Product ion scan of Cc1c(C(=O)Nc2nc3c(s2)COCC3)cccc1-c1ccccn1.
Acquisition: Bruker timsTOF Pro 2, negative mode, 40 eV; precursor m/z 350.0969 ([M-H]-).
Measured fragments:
above 30% of base peak: 125.0174 [C5H5N2S-]	320.0862 [C18H14N3OS-]	236.0817	150.9976 [C6H3N2OS-]
5-30%: 286.1000
below 5%: 322.0822 [C18H14N2O2S-]
Ion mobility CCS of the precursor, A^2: 203.6
